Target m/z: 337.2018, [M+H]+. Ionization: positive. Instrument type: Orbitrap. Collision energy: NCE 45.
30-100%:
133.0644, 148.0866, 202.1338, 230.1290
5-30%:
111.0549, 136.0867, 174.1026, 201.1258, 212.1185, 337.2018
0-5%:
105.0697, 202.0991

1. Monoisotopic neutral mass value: 336.1950
2. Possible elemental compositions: C10H22F2N10O (-0.3 ppm), C20H24N4O (-1.5 ppm), C12H26ClFN8 (-2.3 ppm); 13 CHNOPSFCl formulas within 5 ppm
3. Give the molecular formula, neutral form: C20H24N4O
4. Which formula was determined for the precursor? C20H25N4O+
5. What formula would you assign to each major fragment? 230.1290 C13H16N3O+; 212.1185 C13H14N3+; 202.1338 C12H16N3+; 201.1258 C12H15N3+; 174.1026 C10H12N3+; 148.0866 C8H10N3+; 136.0867 C7H10N3+; 133.0644 C9H9O+
6. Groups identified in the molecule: amide, benzene ring, piperidine
7. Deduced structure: c1cc(C)cc(NC(=O)C2CCN(c3ccc(C4CC4)nn3)CC2)c1
8. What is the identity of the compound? 1-(6-cyclopropylpyridazin-3-yl)-N-(3-methylphenyl)piperidine-4-carboxamide
